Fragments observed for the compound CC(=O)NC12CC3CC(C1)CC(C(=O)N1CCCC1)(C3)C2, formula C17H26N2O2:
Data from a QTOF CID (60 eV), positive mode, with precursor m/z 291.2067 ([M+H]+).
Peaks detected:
{"data": {"77.039": 506, "91.055": 625, "93.070": 604, "94.066": 549, "98.060": 869, "105.034": 853, "105.070": 904, "133.102": 599, "176.108": 999, "190.123": 405, "204.176": 421, "232.171": 542}}
